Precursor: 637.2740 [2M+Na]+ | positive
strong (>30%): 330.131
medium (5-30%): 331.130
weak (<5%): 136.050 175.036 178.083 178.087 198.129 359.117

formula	C16H21NO5
smiles	C1(C(CNC(=O)c2ccccc2OC)C(=O)O)CCOCC1
instrument	Bruker timsTOF Pro 2
collision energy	60 eV
ccs	249.3
